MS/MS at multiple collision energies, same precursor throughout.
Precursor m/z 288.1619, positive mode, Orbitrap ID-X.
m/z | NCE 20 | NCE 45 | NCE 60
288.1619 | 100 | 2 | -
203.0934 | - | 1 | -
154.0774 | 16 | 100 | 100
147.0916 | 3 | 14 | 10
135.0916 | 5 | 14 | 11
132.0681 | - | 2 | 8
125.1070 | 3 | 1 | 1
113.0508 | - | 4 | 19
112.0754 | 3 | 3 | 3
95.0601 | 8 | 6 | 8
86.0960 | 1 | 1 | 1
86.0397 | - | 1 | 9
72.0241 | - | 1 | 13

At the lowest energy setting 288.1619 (C15H19FN5+) is the base peak; at the highest, 154.0774 (C7H9FN3+) is.
{"adduct": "[M+H]+", "fragments": "154.0774 C7H9FN3+; 147.0916 C9H11N2+; 135.0916 C8H11N2+; 113.0508 C5H6FN2+", "formula": "C15H18FN5", "smiles": "Cc1cc(C)nc(C2CN(c3nc(C)nc(C)c3F)C2)n1", "name": "4-[3-(4,6-dimethylpyrimidin-2-yl)azetidin-1-yl]-5-fluoro-2,6-dimethylpyrimidine"}
